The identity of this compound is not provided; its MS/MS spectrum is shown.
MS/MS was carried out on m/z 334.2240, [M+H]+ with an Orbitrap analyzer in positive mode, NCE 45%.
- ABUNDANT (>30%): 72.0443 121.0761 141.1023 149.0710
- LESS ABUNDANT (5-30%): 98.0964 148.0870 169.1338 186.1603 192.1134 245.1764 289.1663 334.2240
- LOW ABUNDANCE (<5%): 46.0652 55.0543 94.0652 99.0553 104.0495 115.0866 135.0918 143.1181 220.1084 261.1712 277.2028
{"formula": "C17H27N5O2", "smiles": "CN(C)C(=O)N1CCN(C(=O)C2CCn3cncc3C2)C(C)(C)C1", "name": "4-{5H,6H,7H,8H-imidazo[1,5-a]pyridine-7-carbonyl}-N,N,3,3-tetramethylpiperazine-1-carboxamide"}
